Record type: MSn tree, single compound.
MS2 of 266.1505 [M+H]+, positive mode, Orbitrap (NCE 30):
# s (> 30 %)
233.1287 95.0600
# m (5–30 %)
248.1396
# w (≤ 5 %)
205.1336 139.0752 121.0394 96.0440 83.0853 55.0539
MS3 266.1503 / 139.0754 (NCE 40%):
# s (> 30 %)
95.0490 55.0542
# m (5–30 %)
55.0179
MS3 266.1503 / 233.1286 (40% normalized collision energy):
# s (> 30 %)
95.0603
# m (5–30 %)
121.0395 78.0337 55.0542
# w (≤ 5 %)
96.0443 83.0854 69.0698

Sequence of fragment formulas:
C13H20N3O3+, minus C5H9N3O gives C8H11O2+
C13H20N3O3+, minus H3NO gives C13H17N2O2+
Question: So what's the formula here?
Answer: C13H19N3O3
Question: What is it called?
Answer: pyroxamide
Question: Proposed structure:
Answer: O=C(CCCCCCC(=O)Nc1cccnc1)NO
